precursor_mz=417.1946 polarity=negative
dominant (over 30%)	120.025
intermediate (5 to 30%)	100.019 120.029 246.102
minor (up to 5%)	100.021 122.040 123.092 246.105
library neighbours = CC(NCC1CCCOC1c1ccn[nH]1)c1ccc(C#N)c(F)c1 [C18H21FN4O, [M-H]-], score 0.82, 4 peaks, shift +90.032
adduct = [M+HCOO]-
candidate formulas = C20H25FN4O2 (+0.7 ppm), C16H34Cl2N2O3 (+4.7 ppm), C14H27F3N4O4 (-5.5 ppm), C16H31ClF2N2O3 (-7.3 ppm), C12H26F2N6O5 (+8.4 ppm); 62 CHNOPSFCl formulas within 10 ppm
formula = C20H25FN4O2
precursor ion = C21H26FN4O4-
fragments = 122.040 C7H5FN-; 120.025 C7H3FN-; 100.019 C7H2N-
groups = amide; nitrile; urea; benzene ring; piperidine; aryl fluoride
name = 3-[1-(3-cyano-4-fluorobenzoyl)piperidin-4-yl]-1-cyclohexylurea
smiles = c1cc(C(=O)N2CCC(NC(=O)NC3CCCCC3)CC2)cc(C#N)c1F
instrument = Bruker timsTOF Pro 2
collision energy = 60 eV
ccs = 207.9
